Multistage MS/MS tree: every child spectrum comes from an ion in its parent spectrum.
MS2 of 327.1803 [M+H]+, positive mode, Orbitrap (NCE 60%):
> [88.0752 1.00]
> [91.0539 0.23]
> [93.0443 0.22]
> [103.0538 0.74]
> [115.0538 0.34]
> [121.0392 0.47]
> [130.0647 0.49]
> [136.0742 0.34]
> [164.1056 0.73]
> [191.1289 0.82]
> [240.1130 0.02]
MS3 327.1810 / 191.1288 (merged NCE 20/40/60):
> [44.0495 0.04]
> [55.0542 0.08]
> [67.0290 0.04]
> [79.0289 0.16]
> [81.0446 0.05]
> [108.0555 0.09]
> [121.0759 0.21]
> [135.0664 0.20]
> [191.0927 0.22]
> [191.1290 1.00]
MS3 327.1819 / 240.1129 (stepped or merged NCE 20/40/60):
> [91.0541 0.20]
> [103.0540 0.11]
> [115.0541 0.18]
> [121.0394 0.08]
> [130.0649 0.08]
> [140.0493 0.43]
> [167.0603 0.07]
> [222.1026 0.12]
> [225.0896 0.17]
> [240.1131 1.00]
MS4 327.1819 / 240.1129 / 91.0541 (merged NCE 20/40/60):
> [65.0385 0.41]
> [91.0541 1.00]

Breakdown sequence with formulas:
C18H23N4O2+, minus C8H8O2 gives C10H15N4+
C18H23N4O2+, minus C4H9NO gives C14H14N3O+, minus C7H7N3O gives C7H7+
Q: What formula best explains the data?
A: C18H22N4O2
Q: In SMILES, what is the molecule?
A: CCc1nc(C#N)c(NCC(c2ccccc2)N2CCOCC2)o1
